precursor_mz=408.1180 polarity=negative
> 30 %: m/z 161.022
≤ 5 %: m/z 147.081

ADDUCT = [M+HCOO]-
FORMULA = C18H16F3N3O2
PRECURSOR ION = C19H17F3N3O4-
NAME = 1-[5-(pyridin-4-yl)-1H-pyrazol-1-yl]-3-[2-(trifluoromethyl)phenoxy]propan-2-ol
SMILES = OC(COc1ccccc1C(F)(F)F)Cn1nccc1-c1ccncc1
INSTRUMENT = Bruker timsTOF Pro 2
COLLISION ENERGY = stepped 20/40/60 eV
CCS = 207.5
